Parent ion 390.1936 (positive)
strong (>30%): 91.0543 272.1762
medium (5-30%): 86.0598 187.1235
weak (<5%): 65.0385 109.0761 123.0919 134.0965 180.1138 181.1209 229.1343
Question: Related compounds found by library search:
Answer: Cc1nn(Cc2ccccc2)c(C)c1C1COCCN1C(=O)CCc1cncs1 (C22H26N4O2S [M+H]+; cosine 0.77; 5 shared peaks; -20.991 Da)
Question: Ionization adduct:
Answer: [M+H]+
Question: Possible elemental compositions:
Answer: C13H25FN9O2P (+2.7 ppm), C22H23N5O2 (+3.0 ppm), C18H28FNO7 (+3.5 ppm), C20H22F3N5 (+9.2 ppm); 79 CHNOPSFCl formulas within 10 ppm
Question: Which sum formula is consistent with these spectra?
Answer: C22H23N5O2
Question: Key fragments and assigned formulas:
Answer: 272.1762 C16H22N3O+, 187.1235 C12H15N2+, 91.0543 C7H7+
Question: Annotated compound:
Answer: 5-[3-(1-benzyl-3,5-dimethyl-1H-pyrazol-4-yl)morpholine-4-carbonyl]-1H-pyrrole-2-carbonitrile
Question: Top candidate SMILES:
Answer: Cc1nn(Cc2ccccc2)c(C)c1C1COCCN1C(=O)c1ccc(C#N)[nH]1
Question: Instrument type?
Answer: Bruker timsTOF Pro 2
Question: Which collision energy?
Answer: 40 eV
Question: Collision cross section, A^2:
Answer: 200.5
